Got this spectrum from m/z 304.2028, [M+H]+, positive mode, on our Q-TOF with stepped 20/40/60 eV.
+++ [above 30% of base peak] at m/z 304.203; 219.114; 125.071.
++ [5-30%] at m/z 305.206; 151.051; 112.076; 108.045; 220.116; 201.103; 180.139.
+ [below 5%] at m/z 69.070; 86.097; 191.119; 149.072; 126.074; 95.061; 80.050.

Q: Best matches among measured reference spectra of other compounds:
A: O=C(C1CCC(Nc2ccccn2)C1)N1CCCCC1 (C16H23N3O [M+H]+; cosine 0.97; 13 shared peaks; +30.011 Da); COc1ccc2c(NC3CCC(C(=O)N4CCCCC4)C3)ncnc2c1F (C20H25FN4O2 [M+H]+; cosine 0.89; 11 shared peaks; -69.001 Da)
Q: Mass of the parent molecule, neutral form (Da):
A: 303.1947
Q: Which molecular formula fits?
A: C17H25N3O2
Q: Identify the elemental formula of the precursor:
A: C17H26N3O2+
Q: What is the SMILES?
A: O=C(C1CCC(Nc2cc(CO)ccn2)C1)N1CCCCC1
